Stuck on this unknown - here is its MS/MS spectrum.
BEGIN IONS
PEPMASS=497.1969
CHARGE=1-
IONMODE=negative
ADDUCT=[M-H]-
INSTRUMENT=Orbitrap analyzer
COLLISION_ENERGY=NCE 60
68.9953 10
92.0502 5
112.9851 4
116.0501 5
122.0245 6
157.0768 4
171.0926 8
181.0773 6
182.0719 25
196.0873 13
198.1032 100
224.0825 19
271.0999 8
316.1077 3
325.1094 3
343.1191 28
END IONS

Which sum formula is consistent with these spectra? C32H26N4O2
Translate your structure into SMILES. c1cccc(-c2ccccc2)c1C(=O)Nc1ccc(C(=O)N2CCc3[nH]c(C)nc3-c3ccccc32)cc1
Compound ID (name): Conivaptan
